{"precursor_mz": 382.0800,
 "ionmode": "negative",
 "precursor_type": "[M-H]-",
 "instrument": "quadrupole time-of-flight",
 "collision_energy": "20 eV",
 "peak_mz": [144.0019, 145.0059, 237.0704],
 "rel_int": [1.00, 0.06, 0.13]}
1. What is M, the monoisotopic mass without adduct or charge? 383.0871
2. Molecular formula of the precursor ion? C17H18ClFN3O2S-
3. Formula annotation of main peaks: 237.0704 C11H13N2O2S-; 144.0019 C6H4ClFN-
4. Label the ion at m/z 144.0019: C6H4ClFN-
5. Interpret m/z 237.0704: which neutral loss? C6H5ClFN
6. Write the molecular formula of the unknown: C17H19ClFN3O2S
7. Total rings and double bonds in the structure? 9
8. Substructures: amide; tertiary amine; benzene ring; thiophene; aryl fluoride; aryl chloride
9. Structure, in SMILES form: O=C(CN(CC)CC(=O)NCc1cccs1)Nc1cc(Cl)ccc1F
10. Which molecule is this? 2-({[(5-chloro-2-fluorophenyl)carbamoyl]methyl}(ethyl)amino)-N-[(thiophen-2-yl)methyl]acetamide
